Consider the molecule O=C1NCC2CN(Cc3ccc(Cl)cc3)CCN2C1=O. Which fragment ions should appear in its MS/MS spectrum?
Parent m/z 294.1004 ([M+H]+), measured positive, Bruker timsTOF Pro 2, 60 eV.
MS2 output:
# TALL [30-100%]
125.0157 [C7H6Cl+]
# MEDIUM [5-30%]
89.0391 [C7H5+],99.0001
Ion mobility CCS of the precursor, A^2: 173.9
